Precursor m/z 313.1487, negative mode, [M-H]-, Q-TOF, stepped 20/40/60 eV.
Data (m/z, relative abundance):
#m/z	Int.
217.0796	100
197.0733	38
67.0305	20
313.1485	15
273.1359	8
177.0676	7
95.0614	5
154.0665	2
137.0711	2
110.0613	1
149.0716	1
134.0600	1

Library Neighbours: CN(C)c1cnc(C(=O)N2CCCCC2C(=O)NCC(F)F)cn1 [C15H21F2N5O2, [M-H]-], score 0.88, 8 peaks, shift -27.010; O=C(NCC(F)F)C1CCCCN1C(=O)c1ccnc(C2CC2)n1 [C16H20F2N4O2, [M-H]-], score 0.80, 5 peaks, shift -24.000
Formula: C14H20F2N4O2
Fragments: 217.0796 C9H11F2N2O2-; 197.0733 C9H10FN2O2-; 67.0305 C3H3N2-
Smiles: CCn1nccc1C(=O)N1CCCCC1C(=O)NCC(F)F
